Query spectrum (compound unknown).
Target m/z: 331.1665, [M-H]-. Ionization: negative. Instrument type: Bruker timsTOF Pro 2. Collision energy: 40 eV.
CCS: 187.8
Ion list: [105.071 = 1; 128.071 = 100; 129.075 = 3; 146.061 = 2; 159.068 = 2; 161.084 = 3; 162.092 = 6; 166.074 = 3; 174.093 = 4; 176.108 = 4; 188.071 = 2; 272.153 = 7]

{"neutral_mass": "332.1736", "precursor_ion": "C18H23N2O4-", "fragments": "272.153 C16H20N2O2-, 176.108 C11H14NO-, 174.093 C11H12NO-, 162.092 C10H12NO-, 128.071 C6H10NO2-", "formula": "C18H24N2O4", "rdbe": "8", "groups": "carboxylic acid, amide, benzene ring, piperidine", "smiles": "c1(C(=O)N(C)CC(=O)N2CCC(C(=O)O)CC2)ccccc1CC"}
